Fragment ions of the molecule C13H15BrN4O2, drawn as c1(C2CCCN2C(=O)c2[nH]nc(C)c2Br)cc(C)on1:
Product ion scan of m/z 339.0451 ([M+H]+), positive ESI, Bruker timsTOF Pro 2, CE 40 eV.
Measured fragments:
186.9506 1.000 C5H4BrN2O+
153.1030 0.105 C8H13N2O+
136.0762 0.071 C8H10NO+
111.0915 0.024 C6H11N2+
93.0571 0.034 C6H7N+
80.0257 0.026
70.0652 0.284 C4H8N+
Collision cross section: 164.2
